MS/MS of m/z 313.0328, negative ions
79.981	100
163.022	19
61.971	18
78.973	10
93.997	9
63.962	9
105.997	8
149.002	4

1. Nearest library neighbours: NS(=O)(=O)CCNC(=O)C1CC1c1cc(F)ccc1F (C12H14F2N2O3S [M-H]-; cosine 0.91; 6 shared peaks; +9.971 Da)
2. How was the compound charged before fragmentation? [M-H]-
3. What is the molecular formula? C12H14N2O4S2
4. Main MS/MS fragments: 163.022 C9H7OS-, 93.997 CH4NO2S-, 79.981 H2NO2S-, 78.973 HNO2S-, 61.971 NOS-
5. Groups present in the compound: amide; sulfonamide; furan; thiophene
6. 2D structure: Cc1ccc(-c2ccc(C(=O)NCCS(N)(=O)=O)s2)o1
7. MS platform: Bruker timsTOF Pro 2
8. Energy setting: 40 eV
9. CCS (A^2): 178.0
